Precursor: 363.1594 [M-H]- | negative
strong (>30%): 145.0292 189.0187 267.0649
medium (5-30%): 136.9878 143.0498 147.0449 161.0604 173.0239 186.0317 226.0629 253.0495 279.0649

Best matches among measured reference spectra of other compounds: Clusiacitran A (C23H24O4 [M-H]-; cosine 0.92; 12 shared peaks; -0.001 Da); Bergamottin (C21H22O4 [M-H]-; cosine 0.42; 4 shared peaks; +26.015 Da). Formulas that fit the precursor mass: C18H25ClN4O2 (+0.2 ppm), C17H33O2PS2 (+2.0 ppm), C23H24O4 (-2.1 ppm), C16H24N6O2S (-4.0 ppm); 38 CHNOPSFCl formulas within 5 ppm. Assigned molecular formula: C23H24O4. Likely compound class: Benzophenones. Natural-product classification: Polyketides > Phloroglucinols. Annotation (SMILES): CC12CCC3C1C(c1c(cc(O)c(C(=O)c4ccccc4)c1O)O2)C3(C)C. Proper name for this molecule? Clusiacyclol A. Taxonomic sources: Clusia multiflora. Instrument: Orbitrap ID-X. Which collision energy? NCE 60%.
